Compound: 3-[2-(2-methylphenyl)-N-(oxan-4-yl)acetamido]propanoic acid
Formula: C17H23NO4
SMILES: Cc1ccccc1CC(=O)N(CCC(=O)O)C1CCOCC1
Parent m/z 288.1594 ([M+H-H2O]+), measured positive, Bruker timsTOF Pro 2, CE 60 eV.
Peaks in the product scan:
#Ion m/z|rel_int|Annotation
105.071|100|C8H9+
79.054|57|C6H7+
77.041|16|C6H5+
103.055|12|C8H7+
70.066|12|C4H8N+
68.050|11|C4H6N+
